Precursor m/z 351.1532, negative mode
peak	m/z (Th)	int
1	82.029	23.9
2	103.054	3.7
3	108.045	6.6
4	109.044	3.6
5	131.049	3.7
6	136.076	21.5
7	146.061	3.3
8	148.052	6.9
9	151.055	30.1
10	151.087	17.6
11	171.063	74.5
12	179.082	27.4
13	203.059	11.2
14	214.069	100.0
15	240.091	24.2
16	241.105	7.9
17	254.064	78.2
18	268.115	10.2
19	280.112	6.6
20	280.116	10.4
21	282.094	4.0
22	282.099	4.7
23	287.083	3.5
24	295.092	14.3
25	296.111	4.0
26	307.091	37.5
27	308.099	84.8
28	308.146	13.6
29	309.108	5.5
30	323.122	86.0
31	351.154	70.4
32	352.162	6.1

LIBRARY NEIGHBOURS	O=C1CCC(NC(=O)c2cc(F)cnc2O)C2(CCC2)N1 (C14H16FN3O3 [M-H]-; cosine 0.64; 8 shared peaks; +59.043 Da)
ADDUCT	[M-H]-
CANDIDATE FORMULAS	C10H24ClF3N6O2 (+1.0 ppm), C18H22F2N2O3 (+1.8 ppm), C16H27F2O4P (-2.9 ppm), C17H27ClF2O3 (-3.4 ppm), C24H20N2O (+8.3 ppm); 58 CHNOPSFCl formulas within 10 ppm
FORMULA	C18H22F2N2O3
FRAGMENTS	323.122 C16H17F2N2O3-, 308.099 C15H14F2N2O3-, 307.091 C15H13F2N2O3-, 240.091 C14H12N2O2-, 214.069 C10H10F2NO2-, 179.082 C9H11N2O2-, 171.063 C9H9F2O-, 82.029 C4H4NO-
SMILES	Cc1cc(C(=O)NC2CCC(=O)NC23CCC3)cc(C)c1OC(F)F
INSTRUMENT	Bruker timsTOF Pro 2
COLLISION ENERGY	40 eV
CCS	187.7
